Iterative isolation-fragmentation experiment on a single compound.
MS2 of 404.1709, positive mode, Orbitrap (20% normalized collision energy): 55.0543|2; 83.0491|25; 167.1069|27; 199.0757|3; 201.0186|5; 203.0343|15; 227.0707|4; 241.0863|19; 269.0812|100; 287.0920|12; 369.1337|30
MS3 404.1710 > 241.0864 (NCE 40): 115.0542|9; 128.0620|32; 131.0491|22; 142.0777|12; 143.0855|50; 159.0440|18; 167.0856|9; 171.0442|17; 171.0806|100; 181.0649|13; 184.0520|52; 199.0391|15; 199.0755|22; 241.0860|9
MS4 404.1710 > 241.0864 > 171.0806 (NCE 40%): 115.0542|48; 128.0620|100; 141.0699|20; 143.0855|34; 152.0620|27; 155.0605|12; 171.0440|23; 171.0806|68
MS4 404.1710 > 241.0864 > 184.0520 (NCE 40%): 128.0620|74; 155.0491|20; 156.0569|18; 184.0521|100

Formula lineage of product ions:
C21H26NO7+ -(C6H13NO4)-> C15H13O3+ -(C3H5O)-> C12H8O2+
Q: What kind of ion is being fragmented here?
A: [M+NH4]+
Q: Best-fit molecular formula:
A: C21H22O7
Q: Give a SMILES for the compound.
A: CC=C(C)C(=O)OC(C)(C)C(O)COc1c2occc2cc2ccc(=O)oc12
